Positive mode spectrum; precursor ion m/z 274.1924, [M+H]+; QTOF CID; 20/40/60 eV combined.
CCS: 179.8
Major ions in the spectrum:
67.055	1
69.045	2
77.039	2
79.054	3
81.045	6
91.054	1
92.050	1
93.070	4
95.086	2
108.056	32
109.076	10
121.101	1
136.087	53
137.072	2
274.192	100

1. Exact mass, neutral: 273.1841
2. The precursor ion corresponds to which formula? C16H24N3O+
3. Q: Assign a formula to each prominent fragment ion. 136.087 C7H10N3+; 108.056 C5H6N3+; 81.045 C4H5N2+
4. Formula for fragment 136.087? C7H10N3+
5. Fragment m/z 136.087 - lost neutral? C9H14O
6. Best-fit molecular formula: C16H23N3O
7. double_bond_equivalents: 7
8. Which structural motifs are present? amide, pyrimidine
9. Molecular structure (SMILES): O=C(CCCC1CCCC1)Nc1cnc(C2CC2)nc1
